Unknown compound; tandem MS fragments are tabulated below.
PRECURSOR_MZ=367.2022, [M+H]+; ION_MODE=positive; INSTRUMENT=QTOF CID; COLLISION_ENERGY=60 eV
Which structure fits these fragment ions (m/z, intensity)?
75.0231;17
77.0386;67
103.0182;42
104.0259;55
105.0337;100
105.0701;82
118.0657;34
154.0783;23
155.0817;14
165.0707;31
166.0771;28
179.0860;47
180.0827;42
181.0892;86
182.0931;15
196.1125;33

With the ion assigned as [M+H]+, the free molecule has mass 367.2022 - 1.0073 = 366.1949.
51 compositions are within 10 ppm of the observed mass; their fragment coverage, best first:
C22H26N2O3 +1.6 ppm, 100%
C20H23FN6 -5.2 ppm, 90%
C15H23FN8O2 +5.8 ppm, 89%
C15H26N8OS -0.3 ppm, 83%
The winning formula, C22H26N2O3, shows a +1.6 ppm deviation and RDBE 11.
MS2 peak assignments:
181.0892 C13H11N+, loss of C9H16NO3
105.0701 C8H9+, loss of C14H18N2O3
105.0337 C7H5O+, loss of C15H22N2O2; benzoyl
104.0259 C7H4O+, loss of C15H23N2O2
77.0386 C6H5+, loss of C16H22N2O3; phenyl
Cleaved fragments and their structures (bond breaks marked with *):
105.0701 *Cc1cccc(C)c1
Taken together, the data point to COCC1CCN(C(=O)c2ccc(C(=O)NCc3cccc(C)c3)cc2)C1 (C22H26N2O3).
